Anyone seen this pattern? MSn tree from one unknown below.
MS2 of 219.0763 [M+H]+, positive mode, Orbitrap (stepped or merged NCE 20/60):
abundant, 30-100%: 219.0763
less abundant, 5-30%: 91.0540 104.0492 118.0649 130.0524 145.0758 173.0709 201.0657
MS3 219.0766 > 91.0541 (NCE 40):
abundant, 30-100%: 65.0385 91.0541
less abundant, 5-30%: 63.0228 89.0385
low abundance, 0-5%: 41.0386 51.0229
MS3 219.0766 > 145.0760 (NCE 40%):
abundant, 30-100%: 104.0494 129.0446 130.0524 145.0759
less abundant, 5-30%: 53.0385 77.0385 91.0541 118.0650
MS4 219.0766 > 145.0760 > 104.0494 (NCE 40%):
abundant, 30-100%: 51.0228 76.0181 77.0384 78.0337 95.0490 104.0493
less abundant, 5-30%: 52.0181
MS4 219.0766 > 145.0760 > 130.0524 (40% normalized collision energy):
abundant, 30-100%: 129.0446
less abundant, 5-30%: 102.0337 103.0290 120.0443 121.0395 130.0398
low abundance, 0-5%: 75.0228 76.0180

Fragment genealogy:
C11H11N2O3+ -(C2H2O3)-> C9H9N2+ -(C2H3N)-> C7H6N+
C11H11N2O3+ -(C2H2O3)-> C9H9N2+ -(CH3)-> C8H6N2+
{"formula": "C11H10N2O3", "smiles": "c1(C)ccc2c(=O)c(C(=O)O)cn(C)c2n1"}
